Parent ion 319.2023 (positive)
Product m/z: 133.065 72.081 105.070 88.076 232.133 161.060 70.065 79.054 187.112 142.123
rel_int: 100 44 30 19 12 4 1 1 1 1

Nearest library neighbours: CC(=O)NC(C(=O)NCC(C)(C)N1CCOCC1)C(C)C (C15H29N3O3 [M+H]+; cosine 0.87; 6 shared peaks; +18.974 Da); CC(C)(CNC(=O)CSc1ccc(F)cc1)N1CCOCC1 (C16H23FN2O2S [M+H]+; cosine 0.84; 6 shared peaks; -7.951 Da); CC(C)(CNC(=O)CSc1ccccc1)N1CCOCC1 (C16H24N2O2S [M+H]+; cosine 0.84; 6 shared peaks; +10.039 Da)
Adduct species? [M+H]+
Candidate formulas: C11H26N8OS (0.0 ppm), C18H26N2O3 (+2.1 ppm), C8H24F2N8O3 (+3.4 ppm), C13H26F4N2O2 (+6.2 ppm); 17 CHNOPSFCl formulas within 10 ppm
Q: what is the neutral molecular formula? C18H26N2O3
Major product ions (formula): 232.133 C14H18NO2+, 133.065 C9H9O+, 105.070 C8H9+, 88.076 C4H10NO+, 72.081 C4H10N+
Which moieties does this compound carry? amide, tertiary amine, benzene ring, morpholine
Name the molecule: N-[2-methyl-2-(morpholin-4-yl)propyl]-3,4-dihydro-2H-1-benzopyran-3-carboxamide
Suggested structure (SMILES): CC(C)(CNC(=O)C1COc2ccccc2C1)N1CCOCC1
Which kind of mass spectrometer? Bruker timsTOF Pro 2
Energy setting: 40 eV
CCS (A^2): 169.9
